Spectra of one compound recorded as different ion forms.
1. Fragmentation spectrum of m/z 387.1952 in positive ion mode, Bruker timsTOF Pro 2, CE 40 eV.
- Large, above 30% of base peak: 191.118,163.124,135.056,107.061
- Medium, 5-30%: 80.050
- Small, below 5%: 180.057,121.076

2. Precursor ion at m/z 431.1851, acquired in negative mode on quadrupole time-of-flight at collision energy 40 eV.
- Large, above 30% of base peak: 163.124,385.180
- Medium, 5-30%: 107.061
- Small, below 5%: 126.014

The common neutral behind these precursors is 386.1879 from 387.1952 as [M+H]+, 386.1869 from 431.1851 as [M+HCOO]-.
Which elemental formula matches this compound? C21H27ClN4O. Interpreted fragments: from the [M+H]+ precursor, 191.118 C11H15N2O+, 163.124 C10H15N2+, 135.056 C7H7N2O+, 107.061 C6H7N2+, 80.050 C5H6N+. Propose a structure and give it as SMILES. N(C(=O)c1cnn(CC(C)C)c1C1CC1)C1CCN(c2ccc(Cl)cc2)C1.
